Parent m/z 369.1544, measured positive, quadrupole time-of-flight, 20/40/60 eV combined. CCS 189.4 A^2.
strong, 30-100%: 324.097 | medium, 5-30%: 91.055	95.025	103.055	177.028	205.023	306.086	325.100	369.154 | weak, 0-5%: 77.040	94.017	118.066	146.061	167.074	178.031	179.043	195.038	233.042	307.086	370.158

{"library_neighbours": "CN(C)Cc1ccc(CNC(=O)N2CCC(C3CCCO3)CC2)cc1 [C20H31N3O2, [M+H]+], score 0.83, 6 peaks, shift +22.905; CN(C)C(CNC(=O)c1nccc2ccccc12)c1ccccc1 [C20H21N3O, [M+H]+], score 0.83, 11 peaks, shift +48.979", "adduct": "[M+H]+", "candidate_formulas": "C17H19F3N4O2 (+3.0 ppm), C16H30Cl2N2OS (+4.2 ppm), C14H23ClF6N2 (+4.7 ppm); 89 CHNOPSFCl formulas within 10 ppm", "formula": "C17H19F3N4O2", "smiles": "CN(C)C(CNC(=O)c1ccc(OCC(F)(F)F)nn1)c1ccccc1"}
